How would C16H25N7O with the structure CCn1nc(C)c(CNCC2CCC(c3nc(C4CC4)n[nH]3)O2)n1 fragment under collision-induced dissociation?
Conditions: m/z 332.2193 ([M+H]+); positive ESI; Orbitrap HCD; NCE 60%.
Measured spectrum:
abundant (>30%): 96.0553 [C4H6N3+]; 124.0866 [C6H10N3+]
less abundant (5-30%): 41.0384 [C3H5+]; 42.0337 [C2H4N+]
low abundance (<5%): 55.0291
